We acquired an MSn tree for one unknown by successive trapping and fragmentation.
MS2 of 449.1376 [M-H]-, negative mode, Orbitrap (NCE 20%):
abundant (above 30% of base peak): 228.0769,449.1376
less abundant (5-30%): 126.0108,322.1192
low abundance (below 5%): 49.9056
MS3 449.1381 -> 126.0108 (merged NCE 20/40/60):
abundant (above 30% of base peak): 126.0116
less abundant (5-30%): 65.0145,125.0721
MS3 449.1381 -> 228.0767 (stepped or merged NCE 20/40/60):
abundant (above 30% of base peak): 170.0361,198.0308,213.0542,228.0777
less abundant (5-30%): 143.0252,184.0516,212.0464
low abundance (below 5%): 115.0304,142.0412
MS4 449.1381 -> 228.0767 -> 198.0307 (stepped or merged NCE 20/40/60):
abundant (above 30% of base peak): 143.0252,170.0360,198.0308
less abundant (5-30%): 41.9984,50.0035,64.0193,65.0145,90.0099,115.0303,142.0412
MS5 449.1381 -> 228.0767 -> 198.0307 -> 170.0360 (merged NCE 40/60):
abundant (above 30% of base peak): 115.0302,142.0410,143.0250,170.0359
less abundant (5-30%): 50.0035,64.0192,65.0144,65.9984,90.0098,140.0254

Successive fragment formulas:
C24H22ClN4O3- -(C18H17N3O3)-> C6H5ClN-
C24H22ClN4O3- -(C12H12ClNO)-> C12H10N3O2- -(C2H6)-> C10H4N3O2- -(CO)-> C9H4N3O-
1. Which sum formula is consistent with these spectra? C24H23ClN4O3
2. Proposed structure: c1nc2cc(OC)c(OC)cc2c(N2CCC(C(=O)Nc3cccc(Cl)c3)CC2)c1C#N
3. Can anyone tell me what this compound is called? N-(3-CHLOROPHENYL)-1-(3-CYANO-6,7-DIMETHOXYQUINOLIN-4-YL)PIPERIDINE-4-CARBOXAMIDE
